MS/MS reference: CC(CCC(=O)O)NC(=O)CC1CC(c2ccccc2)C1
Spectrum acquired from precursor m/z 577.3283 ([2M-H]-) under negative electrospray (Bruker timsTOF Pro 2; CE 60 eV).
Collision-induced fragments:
mz,intensity,formula
98.0614,2,C5H8NO-
116.0721,100,C5H10NO2-
138.0926,6,C8H12NO-
244.1672,8,
270.1525,21,C17H20NO2-
Collision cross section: 242.9
